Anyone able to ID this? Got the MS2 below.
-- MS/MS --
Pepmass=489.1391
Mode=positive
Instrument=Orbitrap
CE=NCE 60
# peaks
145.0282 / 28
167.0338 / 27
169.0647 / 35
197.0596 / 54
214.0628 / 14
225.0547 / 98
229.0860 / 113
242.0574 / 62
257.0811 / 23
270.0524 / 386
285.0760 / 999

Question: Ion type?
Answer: [M+H]+
Question: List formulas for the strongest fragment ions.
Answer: 285.0760 C16H13O5+, 270.0524 C15H10O5+, 242.0574 C14H10O4+, 225.0547 C14H9O3+
Question: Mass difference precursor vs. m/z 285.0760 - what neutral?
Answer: C8H12O6
Question: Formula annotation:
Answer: C24H24O11
Question: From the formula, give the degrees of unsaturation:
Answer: 13
Question: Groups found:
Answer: ester; phenol; alcohol; methoxy; glycoside; benzene ring
Question: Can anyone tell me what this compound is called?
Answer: 6''-O-ACETYLGLYCITIN
Question: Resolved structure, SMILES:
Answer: COc1cc2c(=O)c(-c3ccc(O)cc3)coc2cc1OC1OC(COC(C)=O)C(O)C(O)C1O
